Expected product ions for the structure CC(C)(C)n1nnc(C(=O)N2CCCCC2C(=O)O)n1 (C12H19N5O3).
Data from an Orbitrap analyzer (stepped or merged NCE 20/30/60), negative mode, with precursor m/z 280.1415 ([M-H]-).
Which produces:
Strong [over 30%]: [167.0581]
Medium [5 to 30%]: [41.9981 [CNO-], 81.0453, 97.0766, 280.1409 [C12H18N5O3-]]
Weak [up to 5%]: [154.0503 [C7H8NO3-]]
